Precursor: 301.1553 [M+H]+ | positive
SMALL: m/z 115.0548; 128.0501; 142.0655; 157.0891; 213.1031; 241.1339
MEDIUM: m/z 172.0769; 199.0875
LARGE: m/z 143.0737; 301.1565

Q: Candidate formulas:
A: C17H20N2O3 (+2.1 ppm), C15H22F2N2S (+2.8 ppm), C15H17FN6 (-6.2 ppm), C9H25ClN6OS (-6.3 ppm), C17H23ClF2 (+8.0 ppm); 33 CHNOPSFCl formulas within 10 ppm
Q: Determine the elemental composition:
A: C17H20N2O3
Q: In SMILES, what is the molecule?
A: CCCN(CC(=O)OC)C(=O)c1ccc2nc(C)ccc2c1
Q: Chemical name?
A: methyl 2-[1-(2-methylquinolin-6-yl)-N-propylformamido]acetate
Q: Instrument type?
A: Bruker timsTOF Pro 2
Q: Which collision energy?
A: 20/40/60 eV combined
Q: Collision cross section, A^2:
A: 177.2
